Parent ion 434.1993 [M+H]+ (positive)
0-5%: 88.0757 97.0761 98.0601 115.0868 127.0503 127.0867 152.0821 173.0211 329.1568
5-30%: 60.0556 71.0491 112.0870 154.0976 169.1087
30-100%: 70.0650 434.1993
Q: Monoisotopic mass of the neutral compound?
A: 433.1921
Q: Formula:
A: C15H27N7O8
Q: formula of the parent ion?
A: C15H28N7O8+
Q: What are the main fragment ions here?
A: 169.1087 C7H13N4O+; 154.0976 C7H12N3O+; 112.0870 C5H10N3+; 70.0650 C4H8N+; 60.0556 CH6N3+
Q: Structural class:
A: Amino acids, peptides, and analogues
Q: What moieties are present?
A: carboxylic acid; amide; alcohol; primary amine; guanidine
Q: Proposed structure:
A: NC(N)=NCCCC(N)C(=O)NCC(=O)NC(CC(=O)O)C(=O)NC(CO)C(=O)O
Q: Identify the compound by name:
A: Arg-gly-asp-ser
Q: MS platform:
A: Orbitrap ID-X
Q: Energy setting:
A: NCE 15/20/45/60 merged
